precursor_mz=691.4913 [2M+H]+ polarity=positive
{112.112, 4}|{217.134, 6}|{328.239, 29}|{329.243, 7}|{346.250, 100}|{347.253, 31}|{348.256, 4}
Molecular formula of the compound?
C20H31N3O2
Candidate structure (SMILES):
CN1CCN(Cc2ccc(C(=O)N(CC(C)(C)O)C3CC3)cc2)CC1
Instrument:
Bruker timsTOF Pro 2
Which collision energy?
40 eV
Collision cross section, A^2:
262.8
